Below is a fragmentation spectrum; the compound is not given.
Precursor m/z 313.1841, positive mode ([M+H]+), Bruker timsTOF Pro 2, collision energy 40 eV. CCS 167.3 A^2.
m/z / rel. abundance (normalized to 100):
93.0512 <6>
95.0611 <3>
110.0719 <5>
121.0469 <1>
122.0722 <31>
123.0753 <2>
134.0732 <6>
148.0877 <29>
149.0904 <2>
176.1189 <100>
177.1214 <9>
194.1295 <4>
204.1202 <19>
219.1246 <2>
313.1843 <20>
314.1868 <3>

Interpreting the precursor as [M+H]+ gives M = 313.1841 - 1.0073, i.e. 312.1768 Da.
Elemental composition C15H22F2N4O (+2.1 ppm, RDBE 6), picked from 23 formulas within 10 ppm.
Annotated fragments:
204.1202 C10H16F2NO+, loss of C5H7N3
93.0512 C4H7F2+, loss of C11H16N4O
Formula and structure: C15H22F2N4O; C1CC(NC(=O)C(C)(C)C(F)F)CN(c2ccc(C)nn2)C1
Closely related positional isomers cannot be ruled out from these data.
